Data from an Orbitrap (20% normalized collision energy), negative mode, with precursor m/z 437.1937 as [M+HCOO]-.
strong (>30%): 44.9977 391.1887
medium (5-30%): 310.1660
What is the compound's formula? C21H24N6O2. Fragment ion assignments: 391.1887 C21H23N6O2-. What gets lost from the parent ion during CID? CH2O2 (formic acid from the adduct) to 391.1887. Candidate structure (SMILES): Cc1ccc(N2CCCC(NC(=O)c3ccc(-n4c(C)c[nH]c4=O)cc3)C2)nn1. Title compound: 4-(5-methyl-2-oxo-2,3-dihydro-1H-imidazol-1-yl)-N-[1-(6-methylpyridazin-3-yl)piperidin-3-yl]benzamide.
